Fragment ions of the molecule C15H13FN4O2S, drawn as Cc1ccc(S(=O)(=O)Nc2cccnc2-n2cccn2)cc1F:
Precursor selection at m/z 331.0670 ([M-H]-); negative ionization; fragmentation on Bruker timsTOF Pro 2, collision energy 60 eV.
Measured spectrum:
89.0387|6% / 109.0462|6% / 118.0413|15% / 131.0477|7% / 132.0574|100% / 157.0525|47% / 225.0698|3%
